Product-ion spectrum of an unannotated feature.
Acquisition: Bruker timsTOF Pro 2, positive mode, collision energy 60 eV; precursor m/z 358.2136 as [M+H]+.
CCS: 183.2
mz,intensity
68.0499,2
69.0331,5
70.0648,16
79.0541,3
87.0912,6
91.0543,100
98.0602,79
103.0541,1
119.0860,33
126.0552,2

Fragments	119.0860 C9H11+, 98.0602 C5H8NO+, 87.0912 C4H11N2+, 79.0541 C6H7+, 70.0648 C4H8N+, 69.0331 C4H5O+
Formula	C20H27N3O3
Smiles	C1CCC(=O)N1CC(=O)N1CCN(C(=O)C(C)(C)c2ccccc2)CC1
